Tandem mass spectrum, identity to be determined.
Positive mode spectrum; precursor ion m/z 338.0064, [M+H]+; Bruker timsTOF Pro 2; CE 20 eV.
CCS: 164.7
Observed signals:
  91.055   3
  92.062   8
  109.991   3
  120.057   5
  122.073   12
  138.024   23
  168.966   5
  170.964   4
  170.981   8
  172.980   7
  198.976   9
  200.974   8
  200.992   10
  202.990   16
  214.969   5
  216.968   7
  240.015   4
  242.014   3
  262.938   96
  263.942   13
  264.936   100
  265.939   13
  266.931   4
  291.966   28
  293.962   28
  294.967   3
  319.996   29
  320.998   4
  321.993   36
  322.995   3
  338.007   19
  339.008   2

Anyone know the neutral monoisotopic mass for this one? 336.9983
MS2 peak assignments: 319.996 C11H15BrNO3S+; 291.966 C9H11BrNO3S+; 262.938 C8H8BrO3S+
What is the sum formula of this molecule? C11H16BrNO4S
Anyone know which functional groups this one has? alcohol, methoxy, sulfonamide, benzene ring, aryl bromide
Compound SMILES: COc1cc(C)c(Br)cc1S(=O)(=O)NCCCO
Title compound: 5-bromo-N-(3-hydroxypropyl)-2-methoxy-4-methylbenzene-1-sulfonamide
